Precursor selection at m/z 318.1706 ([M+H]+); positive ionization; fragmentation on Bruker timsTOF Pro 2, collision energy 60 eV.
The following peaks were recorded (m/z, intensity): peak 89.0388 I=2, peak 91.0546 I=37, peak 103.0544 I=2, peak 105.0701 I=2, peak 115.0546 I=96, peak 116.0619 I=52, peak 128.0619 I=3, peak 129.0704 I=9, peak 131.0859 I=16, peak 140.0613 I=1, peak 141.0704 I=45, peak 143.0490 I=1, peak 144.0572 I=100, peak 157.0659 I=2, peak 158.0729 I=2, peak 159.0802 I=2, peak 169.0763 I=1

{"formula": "C18H23NO4", "smiles": "Cc1ccccc1C1CC1C(=O)N(CC(=O)O)C1CCOCC1", "name": "2-{1-[2-(2-methylphenyl)cyclopropyl]-N-(oxan-4-yl)formamido}acetic acid"}
